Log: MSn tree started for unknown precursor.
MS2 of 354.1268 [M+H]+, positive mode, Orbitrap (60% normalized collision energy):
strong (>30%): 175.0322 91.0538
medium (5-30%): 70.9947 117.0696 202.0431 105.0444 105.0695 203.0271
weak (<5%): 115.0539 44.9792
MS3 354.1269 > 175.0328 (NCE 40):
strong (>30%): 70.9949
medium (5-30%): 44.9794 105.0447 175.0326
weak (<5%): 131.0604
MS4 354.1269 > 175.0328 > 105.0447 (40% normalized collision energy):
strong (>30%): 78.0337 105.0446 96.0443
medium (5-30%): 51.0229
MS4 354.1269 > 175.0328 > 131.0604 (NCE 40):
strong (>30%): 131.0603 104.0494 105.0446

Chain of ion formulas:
C19H20N3O2S+ -(C10H13NO2)-> C9H7N2S+ -(CS)-> C8H7N2+
Question: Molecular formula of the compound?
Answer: C19H19N3O2S
Question: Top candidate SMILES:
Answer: n1ccccc1-c1nc(CC(=O)NC(CO)Cc2ccccc2)cs1
